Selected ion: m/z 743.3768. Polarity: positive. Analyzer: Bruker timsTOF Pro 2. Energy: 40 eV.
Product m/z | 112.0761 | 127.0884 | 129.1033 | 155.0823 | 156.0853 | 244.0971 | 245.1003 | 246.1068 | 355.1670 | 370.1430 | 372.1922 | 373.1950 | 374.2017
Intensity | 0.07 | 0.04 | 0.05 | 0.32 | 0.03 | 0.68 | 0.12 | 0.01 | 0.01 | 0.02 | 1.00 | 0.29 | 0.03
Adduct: [2M+H]+. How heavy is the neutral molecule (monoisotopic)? 371.1845. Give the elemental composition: C20H25N3O4. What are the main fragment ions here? 372.1922 C20H26N3O4+; 244.0971 C14H14NO3+; 155.0823 C7H11N2O2+; 129.1033 C6H13N2O+; 112.0761 C6H10NO+. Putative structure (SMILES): CCOc1cc2c(c3[nH]c(C(=O)N4CCC(C(N)=O)CC4)cc13)OC(C)C2. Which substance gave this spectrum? 1-{5-ethoxy-2-methyl-2H,3H,8H-furo[3,2-g]indole-7-carbonyl}piperidine-4-carboxamide.
